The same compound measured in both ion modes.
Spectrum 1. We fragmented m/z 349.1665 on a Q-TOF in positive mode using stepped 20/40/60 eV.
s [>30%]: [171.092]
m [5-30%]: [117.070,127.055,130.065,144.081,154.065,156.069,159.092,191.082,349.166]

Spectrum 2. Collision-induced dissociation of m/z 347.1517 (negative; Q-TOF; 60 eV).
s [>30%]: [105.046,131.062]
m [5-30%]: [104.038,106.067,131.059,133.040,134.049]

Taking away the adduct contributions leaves 348.1592 from 349.1665 as [M+H]+, 348.1590 from 347.1517 as [M-H]-.
What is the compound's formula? C20H20N4O2
Major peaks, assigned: from the [M+H]+ precursor, 191.082 C10H11N2O2+, 171.092 C11H11N2+, 159.092 C10H11N2+, 154.065 C11H8N+, 130.065 C9H8N+
Structure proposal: Cc1cccc(-c2[nH]ncc2CNc2ccc(N3CCOC3=O)cc2)c1
